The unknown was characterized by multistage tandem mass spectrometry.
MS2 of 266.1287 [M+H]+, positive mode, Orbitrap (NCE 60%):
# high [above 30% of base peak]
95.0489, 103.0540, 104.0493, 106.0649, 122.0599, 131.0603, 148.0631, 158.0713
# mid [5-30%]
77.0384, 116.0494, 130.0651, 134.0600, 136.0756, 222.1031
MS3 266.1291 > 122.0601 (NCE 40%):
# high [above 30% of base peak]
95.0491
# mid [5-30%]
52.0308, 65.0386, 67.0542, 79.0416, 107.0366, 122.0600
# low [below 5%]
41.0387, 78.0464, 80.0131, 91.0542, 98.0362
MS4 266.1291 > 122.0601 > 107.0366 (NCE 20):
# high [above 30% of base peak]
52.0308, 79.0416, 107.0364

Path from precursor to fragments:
C16H16N3O+ -(C9H8N2)-> C7H8NO+ -(CH3)-> C6H5NO+
Question: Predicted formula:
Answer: C16H15N3O
Question: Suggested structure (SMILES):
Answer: COc1ccc(Nc2ccn(-c3ccccc3)n2)cc1
